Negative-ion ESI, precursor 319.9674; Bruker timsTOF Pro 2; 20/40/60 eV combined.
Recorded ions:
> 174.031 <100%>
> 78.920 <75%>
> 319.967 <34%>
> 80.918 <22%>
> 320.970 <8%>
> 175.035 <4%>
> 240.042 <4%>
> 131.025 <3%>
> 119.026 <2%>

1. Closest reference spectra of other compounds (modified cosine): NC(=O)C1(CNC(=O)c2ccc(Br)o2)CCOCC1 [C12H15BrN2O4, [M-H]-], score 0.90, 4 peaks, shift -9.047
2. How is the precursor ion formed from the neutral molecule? [M-H]-
3. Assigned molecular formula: C12H8BrN3O3
4. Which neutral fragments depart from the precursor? BrH (hydrogen bromide) to 240.042
5. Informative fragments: 78.920 = bromide
6. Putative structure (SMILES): O=C(Nc1ccc2[nH]c(=O)[nH]c2c1)c1ccc(Br)o1
